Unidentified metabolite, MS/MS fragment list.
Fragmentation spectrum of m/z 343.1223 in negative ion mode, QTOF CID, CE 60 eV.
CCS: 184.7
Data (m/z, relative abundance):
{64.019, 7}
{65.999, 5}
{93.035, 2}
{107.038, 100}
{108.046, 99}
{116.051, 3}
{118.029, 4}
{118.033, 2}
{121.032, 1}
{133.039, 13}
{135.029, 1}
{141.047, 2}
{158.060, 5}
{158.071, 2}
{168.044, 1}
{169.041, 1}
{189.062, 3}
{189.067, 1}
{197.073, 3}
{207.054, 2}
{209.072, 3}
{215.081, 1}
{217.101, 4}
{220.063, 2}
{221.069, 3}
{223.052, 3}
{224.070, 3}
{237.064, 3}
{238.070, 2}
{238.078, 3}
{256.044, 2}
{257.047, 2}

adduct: [M-H]-
neutral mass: 344.1292
precursor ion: C19H20ClN2O2-
fragments: 158.060 C10H8NO-; 133.039 C7H5N2O-; 118.029 C7H4NO-; 108.046 C6H6NO-; 64.019 C4H2N-
formula: C19H21ClN2O2
rdbe: 10
groups: amide; benzene ring; pyridine; aryl chloride
name: N-[(2-chlorophenyl)methyl]-N-cyclopentyl-6-methyl-4-oxo-1,4-dihydropyridine-3-carboxamide
smiles: Cc1cc(=O)c(C(=O)N(Cc2ccccc2Cl)C2CCCC2)c[nH]1
